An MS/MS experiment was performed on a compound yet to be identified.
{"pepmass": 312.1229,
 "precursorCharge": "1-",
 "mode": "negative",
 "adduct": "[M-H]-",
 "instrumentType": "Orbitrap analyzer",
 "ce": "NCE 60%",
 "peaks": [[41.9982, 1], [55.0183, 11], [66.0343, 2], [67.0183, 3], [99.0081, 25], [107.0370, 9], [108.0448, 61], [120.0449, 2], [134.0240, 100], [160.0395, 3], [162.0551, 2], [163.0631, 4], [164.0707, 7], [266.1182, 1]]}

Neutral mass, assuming [M-H]-: 312.1229 + 1.0073 = 313.1302 Da.
My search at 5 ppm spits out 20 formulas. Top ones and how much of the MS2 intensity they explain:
C12H20N5O3P -0.6 ppm, 100%
C11H16FN7O3 +1.0 ppm, 100%
C18H19NO4 -3.9 ppm, 100%
Fragment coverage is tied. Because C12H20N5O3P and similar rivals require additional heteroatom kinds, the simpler C18H19NO4 is chosen (-3.9 ppm; RDBE 10).
Fragment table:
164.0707 C9H10NO2-, loss of C9H8O2
163.0631 C9H9NO2-, loss of C9H9O2
134.0240 C7H4NO2-, loss of C11H14O2
108.0448 C6H6NO-, loss of C12H12O3
107.0370 C6H5NO-, loss of C12H13O3
99.0081 C4H3O3-, loss of C14H15NO
55.0183 C3H3O-, loss of C15H15NO3
Putative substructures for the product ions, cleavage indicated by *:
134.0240 *Oc1cccc(NC(*)=O)c1
108.0448 *Nc1cccc(O*)c1
107.0370 *Nc1cccc(O*)c1
99.0081 *C(=O)CCC(=O)O
The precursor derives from 4-oxo-4-[3-(2-phenylethoxy)anilino]butanoic acid (C18H19NO4), SMILES O=C(O)CCC(=O)Nc1cccc(OCCc2ccccc2)c1.
